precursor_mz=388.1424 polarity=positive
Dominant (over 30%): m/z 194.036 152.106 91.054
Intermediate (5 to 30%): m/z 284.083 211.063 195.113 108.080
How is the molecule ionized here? [M+H]+
Monoisotopic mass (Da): 387.1350
Possible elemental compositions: C20H22ClN3O3 (+0.4 ppm), C19H22N3O4P (+0.9 ppm), C11H23F5N3O4P (+1.3 ppm), C12H19FN9O3P (+4.8 ppm), C18H18F5N3O (-4.9 ppm); 53 CHNOPSFCl formulas within 5 ppm
Provide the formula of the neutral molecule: C20H22ClN3O3
SMILES: O=C(NC1CC(=O)N(c2ccc(Cl)cc2)C1)N(CCO)Cc1ccccc1
MS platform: Orbitrap ID-X
Collision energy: 30% (normalized)
